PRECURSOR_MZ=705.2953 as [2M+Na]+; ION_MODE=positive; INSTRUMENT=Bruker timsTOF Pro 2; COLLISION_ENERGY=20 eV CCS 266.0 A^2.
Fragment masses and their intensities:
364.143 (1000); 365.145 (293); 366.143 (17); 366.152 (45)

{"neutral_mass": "341.1528", "formula": "C22H19N3O", "precursor_ion": "C44H38N6NaO2+", "fragments": "364.143 C22H19N3NaO+"}
